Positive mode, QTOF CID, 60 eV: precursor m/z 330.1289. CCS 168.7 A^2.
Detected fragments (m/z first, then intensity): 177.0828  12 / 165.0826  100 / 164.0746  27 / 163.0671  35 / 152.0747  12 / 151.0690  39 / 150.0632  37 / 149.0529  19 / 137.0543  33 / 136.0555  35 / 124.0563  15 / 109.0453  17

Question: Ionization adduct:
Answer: [M+H]+
Question: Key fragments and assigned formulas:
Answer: 177.0828 C10H10FN2+; 165.0826 C9H10FN2+; 163.0671 C9H8FN2+; 136.0555 C8H7FN+; 124.0563 C7H7FN+; 109.0453 C7H6F+
Question: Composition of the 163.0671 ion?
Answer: C9H8FN2+
Question: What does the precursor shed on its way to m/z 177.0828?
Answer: C4H11NO3S
Question: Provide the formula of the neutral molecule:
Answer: C14H20FN3O3S
Question: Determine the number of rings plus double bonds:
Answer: 6
Question: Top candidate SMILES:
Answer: CCCN1CCN(C(=O)CS(=O)(=O)NC)c2cc(F)ccc21
